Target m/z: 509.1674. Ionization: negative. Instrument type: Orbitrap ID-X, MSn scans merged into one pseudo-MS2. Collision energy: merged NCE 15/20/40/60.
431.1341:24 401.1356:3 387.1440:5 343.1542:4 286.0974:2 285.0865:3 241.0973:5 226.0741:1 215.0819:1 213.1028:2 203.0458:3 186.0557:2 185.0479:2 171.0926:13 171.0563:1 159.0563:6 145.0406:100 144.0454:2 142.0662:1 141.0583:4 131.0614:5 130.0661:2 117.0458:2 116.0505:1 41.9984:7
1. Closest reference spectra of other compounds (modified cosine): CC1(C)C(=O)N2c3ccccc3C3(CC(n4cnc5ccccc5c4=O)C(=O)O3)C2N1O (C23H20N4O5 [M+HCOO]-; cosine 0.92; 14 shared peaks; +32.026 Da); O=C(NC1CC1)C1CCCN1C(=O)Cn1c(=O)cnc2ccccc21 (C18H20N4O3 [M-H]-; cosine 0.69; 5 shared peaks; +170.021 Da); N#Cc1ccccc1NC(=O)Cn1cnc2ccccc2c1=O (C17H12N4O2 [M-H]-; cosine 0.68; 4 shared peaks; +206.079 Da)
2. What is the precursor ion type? [M+HCOO]-
3. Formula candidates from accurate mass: C16H25F5N4O6 (-0.5 ppm), C24H24N4O6 (-0.8 ppm), C24H29FO6S (+5.0 ppm); 136 CHNOPSFCl formulas within 5 ppm
4. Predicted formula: C24H24N4O6
5. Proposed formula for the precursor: C25H25N4O8-
6. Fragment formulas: 431.1341 C23H19N4O5-; 241.0973 C14H13N2O2-; 171.0926 C11H11N2-; 159.0563 C9H7N2O-; 145.0406 C8H5N2O-; 141.0583 C10H7N-; 131.0614 C8H7N2-; 41.9984 CNO-
7. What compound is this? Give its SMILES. N12C(=O)C(C)(C)N(O)C1C(O)(CC(C(=O)OC)n1cnc3ccccc3c1=O)c1ccccc12
8. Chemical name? Tryptoquivaline R
